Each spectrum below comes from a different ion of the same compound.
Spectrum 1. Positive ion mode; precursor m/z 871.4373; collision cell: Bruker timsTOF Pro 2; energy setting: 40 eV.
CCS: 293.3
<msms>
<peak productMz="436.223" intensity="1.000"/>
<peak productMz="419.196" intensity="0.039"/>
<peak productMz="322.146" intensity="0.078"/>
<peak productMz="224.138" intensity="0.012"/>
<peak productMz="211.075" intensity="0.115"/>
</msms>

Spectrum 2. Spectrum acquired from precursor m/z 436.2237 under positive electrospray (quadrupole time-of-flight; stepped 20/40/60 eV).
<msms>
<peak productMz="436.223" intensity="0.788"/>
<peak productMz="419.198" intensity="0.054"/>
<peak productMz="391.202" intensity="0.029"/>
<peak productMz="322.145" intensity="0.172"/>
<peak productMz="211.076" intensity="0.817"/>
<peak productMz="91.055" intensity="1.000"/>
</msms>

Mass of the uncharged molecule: 435.2150 from 871.4373 as [2M+H]+; 435.2164 from 436.2237 as [M+H]+.
- MolecularFormula: C25H29N3O4
- Top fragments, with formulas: from the [M+H]+ precursor, 419.198 C25H27N2O4+, 322.145 C20H20NO3+, 211.076 C14H11O2+, 91.055 C7H7+
- Proposed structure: O=C(C1CCN(C(=O)c2ccc(OCc3ccccc3)cc2)CC1)N1CCCC1C(N)=O
